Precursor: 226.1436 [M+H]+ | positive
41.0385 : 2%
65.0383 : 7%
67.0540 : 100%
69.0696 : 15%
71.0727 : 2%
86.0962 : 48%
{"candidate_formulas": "C10H21F2NS (+0.2 ppm), C12H19NO3 (-0.8 ppm), C7H20ClN5O (+3.0 ppm), C6H20N5O2P (+3.8 ppm)", "formula": "C12H19NO3", "smiles": "CC(C)(C)C(NC(=O)C1CC=CC1)C(=O)O", "instrument": "Orbitrap ID-X", "collision_energy": "NCE 60%"}
